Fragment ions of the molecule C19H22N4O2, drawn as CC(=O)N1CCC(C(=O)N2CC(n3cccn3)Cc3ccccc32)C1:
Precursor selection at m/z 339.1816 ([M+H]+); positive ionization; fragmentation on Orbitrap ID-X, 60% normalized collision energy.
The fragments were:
strong (>30%): 70.0653 98.0603 132.0812
medium (5-30%): 55.0543 117.0577
weak (<5%): 130.0656 158.0607 200.1081
